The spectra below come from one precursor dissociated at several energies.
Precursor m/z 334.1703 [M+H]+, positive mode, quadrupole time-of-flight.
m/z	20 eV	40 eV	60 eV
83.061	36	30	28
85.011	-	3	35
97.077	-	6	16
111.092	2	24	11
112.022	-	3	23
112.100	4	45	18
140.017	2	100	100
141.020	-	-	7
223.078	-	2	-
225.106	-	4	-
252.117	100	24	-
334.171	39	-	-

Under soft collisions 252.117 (C12H18N3OS+) leads; under hard collisions 140.017 (C6H6NOS+) leads.
1. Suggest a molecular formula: C16H23N5OS
2. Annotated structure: CCc1ncsc1C(=O)N1CCN(CC)C(c2nccn2C)C1
